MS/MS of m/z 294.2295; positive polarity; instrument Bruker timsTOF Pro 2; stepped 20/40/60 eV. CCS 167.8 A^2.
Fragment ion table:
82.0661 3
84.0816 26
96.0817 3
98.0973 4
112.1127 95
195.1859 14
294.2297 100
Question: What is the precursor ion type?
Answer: [M+H]+
Question: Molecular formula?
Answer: C15H27N5O
Question: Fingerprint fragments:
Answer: 84.0816 = tetrahydropyridinium (piperidine type)
Question: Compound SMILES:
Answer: CN1CCCC1CCN1CCCC(n2cc(CO)nn2)C1
